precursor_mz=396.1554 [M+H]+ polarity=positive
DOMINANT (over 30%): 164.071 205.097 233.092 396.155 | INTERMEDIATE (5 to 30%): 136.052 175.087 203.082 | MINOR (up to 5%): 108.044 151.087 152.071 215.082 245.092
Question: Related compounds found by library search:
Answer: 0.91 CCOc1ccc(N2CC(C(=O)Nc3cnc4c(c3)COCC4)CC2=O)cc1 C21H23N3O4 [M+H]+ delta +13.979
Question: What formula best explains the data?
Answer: C21H21N3O5
Question: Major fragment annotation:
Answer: 233.092 C12H13N2O3+; 205.097 C11H13N2O2+; 203.082 C11H11N2O2+; 175.087 C10H11N2O+; 164.071 C9H10NO2+
Question: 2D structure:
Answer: O1CCOc2ccc(N3CC(C(=O)Nc4cnc5c(c4)COCC5)CC3=O)cc21
Question: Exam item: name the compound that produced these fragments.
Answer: 1-(2,3-dihydro-1,4-benzodioxin-6-yl)-5-oxo-N-{5H,7H,8H-pyrano[4,3-b]pyridin-3-yl}pyrrolidine-3-carboxamide
Question: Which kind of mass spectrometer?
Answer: Orbitrap ID-X
Question: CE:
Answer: NCE 20/30/60 merged
